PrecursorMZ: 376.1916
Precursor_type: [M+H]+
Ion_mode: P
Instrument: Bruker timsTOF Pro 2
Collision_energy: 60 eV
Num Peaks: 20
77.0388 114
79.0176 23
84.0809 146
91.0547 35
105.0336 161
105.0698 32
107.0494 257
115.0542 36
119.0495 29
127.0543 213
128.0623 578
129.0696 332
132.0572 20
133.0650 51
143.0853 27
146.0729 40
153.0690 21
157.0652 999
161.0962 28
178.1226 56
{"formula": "C24H25NO3", "smiles": "O=C(CCc1ccc(-c2ccccc2)o1)N1CCC(c2ccc(O)cc2)CC1"}
